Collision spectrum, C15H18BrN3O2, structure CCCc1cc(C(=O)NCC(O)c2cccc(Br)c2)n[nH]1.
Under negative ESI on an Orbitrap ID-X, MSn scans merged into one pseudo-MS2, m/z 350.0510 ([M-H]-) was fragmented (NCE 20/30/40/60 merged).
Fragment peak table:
350.050|1.00 <C15H17BrN3O2->
194.093|0.59 <C9H12N3O2->
166.098|0.27 <C8H12N3O->
152.082|0.89 <C7H10N3O->
109.077|0.43 <C6H9N2->
84.009|0.56 <C3H2NO2->
78.919|0.64 <Br->
41.998|0.91 <CNO->
